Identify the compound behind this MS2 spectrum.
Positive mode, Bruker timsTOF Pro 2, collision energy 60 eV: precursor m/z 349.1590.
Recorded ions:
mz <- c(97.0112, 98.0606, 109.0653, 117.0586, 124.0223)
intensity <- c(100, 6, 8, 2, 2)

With [M+H]+ as the ion type, we get M = 349.1590 - 1.0073 = 348.1517.
Mass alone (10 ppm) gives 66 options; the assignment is C18H24N2O3S, error +2.8 ppm, RDBE 8.
Reading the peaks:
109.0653 C7H9O+, loss of C11H16N2O2S
98.0606 C5H8NO+, loss of C13H17NO2S
97.0112 C5H5S+, loss of C13H20N2O3
Cleaved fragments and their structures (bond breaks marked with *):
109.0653 *C(*)c1ccc(CC)o1
98.0606 *CN1CCOCC1*
97.0112 *Cc1cccs1
With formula C18H24N2O3S, the structure that explains the spectrum is CCc1ccc(C2COCCN2CC(=O)N(C)Cc2cccs2)o1.
Why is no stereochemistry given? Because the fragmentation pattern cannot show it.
